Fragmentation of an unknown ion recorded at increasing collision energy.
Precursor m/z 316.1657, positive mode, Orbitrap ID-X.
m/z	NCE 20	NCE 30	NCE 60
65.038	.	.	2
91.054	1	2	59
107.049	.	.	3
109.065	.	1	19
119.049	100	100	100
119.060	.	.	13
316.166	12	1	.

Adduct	[M+H]+
Formula	C17H21N3O3
Smiles	Cc1ccccc1C(=O)N1CCC2(CC1)C(=O)N(C)C(=O)N2C
